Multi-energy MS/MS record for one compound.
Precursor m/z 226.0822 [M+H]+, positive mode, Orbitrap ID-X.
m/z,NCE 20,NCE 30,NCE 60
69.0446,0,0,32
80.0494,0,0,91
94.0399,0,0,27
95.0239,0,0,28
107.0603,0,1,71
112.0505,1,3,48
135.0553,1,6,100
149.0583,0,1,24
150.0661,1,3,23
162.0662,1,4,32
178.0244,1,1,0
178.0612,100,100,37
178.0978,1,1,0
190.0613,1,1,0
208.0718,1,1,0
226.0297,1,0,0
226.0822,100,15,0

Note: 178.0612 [C8H8N3O2+] is the top peak at low CE, replaced by 135.0553 [C7H7N2O+] once the energy is high.
fragments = 178.0612 C8H8N3O2+; 162.0662 C8H8N3O+; 150.0661 C7H8N3O+; 149.0583 C7H7N3O+; 135.0553 C7H7N2O+; 112.0505 C4H6N3O+; 95.0239 C4H3N2O+; 94.0399 C4H4N3+
formula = C9H11N3O4
smiles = N=c1ccn2c(n1)OC1C(O)C(CO)OC12
